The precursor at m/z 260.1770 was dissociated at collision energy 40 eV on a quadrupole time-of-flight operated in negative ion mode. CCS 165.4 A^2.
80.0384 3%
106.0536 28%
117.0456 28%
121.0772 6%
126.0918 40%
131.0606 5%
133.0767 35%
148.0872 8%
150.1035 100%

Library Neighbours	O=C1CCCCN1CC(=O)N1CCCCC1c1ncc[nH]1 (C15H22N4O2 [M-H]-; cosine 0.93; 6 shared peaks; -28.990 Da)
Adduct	[M-H]-
Neutral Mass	261.1841
Formula	C15H23N3O
Fragments	150.1035 C8H12N3-, 148.0872 C8H10N3-, 133.0767 C8H9N2-, 131.0606 C8H7N2-, 126.0918 C7H12NO-, 121.0772 C7H9N2-, 117.0456 C7H5N2-, 106.0536 C6H6N2-
Groups	amide, piperidine, imidazole
Smiles	O=C(CCC1CCC1)N1CCCCC1c1ncc[nH]1
Name	3-cyclobutyl-1-[2-(1H-imidazol-2-yl)piperidin-1-yl]propan-1-one
